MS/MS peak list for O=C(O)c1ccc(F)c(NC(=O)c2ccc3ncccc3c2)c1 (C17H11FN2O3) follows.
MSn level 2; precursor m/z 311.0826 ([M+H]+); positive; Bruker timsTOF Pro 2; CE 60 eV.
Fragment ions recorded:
<ions>
  <peak x="77.0392" ab="0.030"/>
  <peak x="101.0393" ab="0.050"/>
  <peak x="102.0469" ab="0.159"/>
  <peak x="128.0499" ab="0.337"/>
  <peak x="129.0578" ab="1.000"/>
  <peak x="156.0452" ab="0.038"/>
</ions>
